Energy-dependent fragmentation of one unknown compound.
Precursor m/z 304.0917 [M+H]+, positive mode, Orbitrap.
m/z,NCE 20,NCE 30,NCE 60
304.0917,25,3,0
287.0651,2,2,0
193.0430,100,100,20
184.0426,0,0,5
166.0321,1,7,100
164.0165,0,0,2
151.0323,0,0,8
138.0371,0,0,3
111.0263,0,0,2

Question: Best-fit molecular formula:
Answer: C15H14FN3OS
Question: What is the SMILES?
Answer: Cc1sc2nc(CNc3ccc(F)cc3)[nH]c(=O)c2c1C
